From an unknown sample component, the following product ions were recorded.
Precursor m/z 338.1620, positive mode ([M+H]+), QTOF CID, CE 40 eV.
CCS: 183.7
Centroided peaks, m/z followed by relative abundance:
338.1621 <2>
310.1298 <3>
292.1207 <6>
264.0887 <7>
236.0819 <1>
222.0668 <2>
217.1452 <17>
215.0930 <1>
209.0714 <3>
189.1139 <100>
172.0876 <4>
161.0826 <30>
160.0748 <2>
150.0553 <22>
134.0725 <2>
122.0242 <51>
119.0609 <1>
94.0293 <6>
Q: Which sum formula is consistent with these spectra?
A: C18H19N5O2
Q: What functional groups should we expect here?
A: amide, benzene ring, pyridine
Q: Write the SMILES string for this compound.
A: CCOc1ncccc1C(=O)Nc1cccc(-c2nncn2CC)c1
